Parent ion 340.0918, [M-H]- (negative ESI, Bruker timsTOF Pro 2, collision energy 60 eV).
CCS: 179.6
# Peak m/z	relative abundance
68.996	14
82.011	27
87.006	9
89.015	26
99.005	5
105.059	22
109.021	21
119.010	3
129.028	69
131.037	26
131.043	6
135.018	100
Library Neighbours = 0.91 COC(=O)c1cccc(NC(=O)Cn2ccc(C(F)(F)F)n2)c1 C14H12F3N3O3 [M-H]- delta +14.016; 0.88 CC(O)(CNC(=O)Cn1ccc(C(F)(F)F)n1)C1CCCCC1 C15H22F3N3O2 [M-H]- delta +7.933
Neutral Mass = 341.0987
Formula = C15H14F3N3O3
Precursor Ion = C15H13F3N3O3-
Rdbe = 9
Groups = ester, amide, methoxy, benzene ring, pyrazole, trifluoromethyl
Smiles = C(F)(F)(F)c1ccn(CC(=O)Nc2cc(C(=O)OC)ccc2C)n1
Name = methyl 4-methyl-3-{2-[3-(trifluoromethyl)-1H-pyrazol-1-yl]acetamido}benzoate
